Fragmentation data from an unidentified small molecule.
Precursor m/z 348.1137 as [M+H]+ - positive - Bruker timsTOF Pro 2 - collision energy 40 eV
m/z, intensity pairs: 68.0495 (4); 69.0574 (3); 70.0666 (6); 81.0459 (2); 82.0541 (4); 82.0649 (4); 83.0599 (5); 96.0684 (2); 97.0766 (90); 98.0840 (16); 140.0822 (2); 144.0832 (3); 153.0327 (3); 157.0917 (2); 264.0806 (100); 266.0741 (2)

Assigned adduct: [M+H]+. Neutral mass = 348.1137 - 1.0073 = 347.1064 Da.
Elemental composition C15H17N5O3S (+3.5 ppm, RDBE 10), picked from 81 formulas within 10 ppm.
Peak-by-peak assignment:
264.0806 C12H14N3O2S+, loss of C3H4N2O
98.0840 C5H10N2+, loss of C10H8N3O3S
97.0766 C5H9N2+, loss of C10H9N3O3S
83.0599 C4H7N2+, loss of C11H11N3O3S
82.0649 C5H8N+, loss of C10H10N4O3S
82.0541 C4H6N2+, loss of C11H12N3O3S
70.0666 C4H8N+, loss of C11H10N4O3S
69.0574 C4H7N+, loss of C11H11N4O3S
68.0495 C4H6N+, loss of C11H12N4O3S
Fragment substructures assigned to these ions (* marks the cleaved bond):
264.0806 *CN1CCN(S(=O)(=O)c2cccc(C#N)c2)CC1
98.0840 *CN1CCN(*)CC1
97.0766 *CN1CCN(*)CC1
83.0599 *N1CCN(*)CC1
The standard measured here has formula C15H17N5O3S and structure Cc1nc(CN2CCN(S(=O)(=O)c3cccc(C#N)c3)CC2)no1.
